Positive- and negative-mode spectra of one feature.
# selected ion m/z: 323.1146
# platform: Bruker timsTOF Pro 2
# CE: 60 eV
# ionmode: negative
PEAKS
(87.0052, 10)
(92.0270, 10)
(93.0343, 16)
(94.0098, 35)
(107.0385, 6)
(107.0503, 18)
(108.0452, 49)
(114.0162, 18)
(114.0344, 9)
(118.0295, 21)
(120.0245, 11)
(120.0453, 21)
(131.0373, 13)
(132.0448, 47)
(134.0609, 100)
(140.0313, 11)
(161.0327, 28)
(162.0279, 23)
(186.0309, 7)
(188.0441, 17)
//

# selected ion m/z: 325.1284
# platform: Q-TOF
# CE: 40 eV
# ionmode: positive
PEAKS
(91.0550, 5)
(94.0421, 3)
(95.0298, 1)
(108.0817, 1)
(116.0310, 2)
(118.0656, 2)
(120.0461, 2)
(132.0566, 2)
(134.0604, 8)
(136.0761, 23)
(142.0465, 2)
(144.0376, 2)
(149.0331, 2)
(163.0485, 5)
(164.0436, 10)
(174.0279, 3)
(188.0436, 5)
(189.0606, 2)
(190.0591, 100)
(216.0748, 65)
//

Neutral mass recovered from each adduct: 324.1219 from 323.1146 as [M-H]-, 324.1211 from 325.1284 as [M+H]+.
Determine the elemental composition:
C15H15F3N4O
What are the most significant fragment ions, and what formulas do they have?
from the [M+H]+ precursor, 216.0748 C9H9F3N3+; 190.0591 C7H7F3N3+; 164.0436 C5H5F3N3+; 136.0761 C8H10NO+; 134.0604 C8H8NO+
Which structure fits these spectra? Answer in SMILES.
Oc1cccc(N2CCN(c3ccc(C(F)(F)F)nn3)CC2)c1
